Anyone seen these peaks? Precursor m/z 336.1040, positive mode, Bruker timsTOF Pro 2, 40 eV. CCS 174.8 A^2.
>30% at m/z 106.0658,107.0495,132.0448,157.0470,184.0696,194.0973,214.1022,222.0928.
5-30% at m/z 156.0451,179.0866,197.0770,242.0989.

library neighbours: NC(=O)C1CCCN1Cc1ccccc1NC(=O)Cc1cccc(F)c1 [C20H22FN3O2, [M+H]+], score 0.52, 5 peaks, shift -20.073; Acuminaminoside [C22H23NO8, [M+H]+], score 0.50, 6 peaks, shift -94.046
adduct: [M+H]+
neutral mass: 335.0969
formula: C17H15F2NO4
smiles: O=C(O)Cc1cccc(NC(=O)Cc2cccc(OC(F)F)c2)c1
name: 2-(3-{2-[3-(difluoromethoxy)phenyl]acetamido}phenyl)acetic acid
